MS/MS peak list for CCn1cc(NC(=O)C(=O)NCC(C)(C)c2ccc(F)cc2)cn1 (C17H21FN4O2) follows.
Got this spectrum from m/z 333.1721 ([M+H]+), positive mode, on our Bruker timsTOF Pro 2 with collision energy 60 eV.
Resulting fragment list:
82.040 / 15, 95.061 / 5, 109.044 / 20, 110.035 / 100, 138.066 / 39
